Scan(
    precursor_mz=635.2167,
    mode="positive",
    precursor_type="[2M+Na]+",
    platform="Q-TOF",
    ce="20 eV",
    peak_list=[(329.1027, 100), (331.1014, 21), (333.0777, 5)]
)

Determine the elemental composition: C16H19ClN2O2. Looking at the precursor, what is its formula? C32H38Cl2N4NaO4+. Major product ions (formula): 329.1027 C16H19ClN2NaO2+.
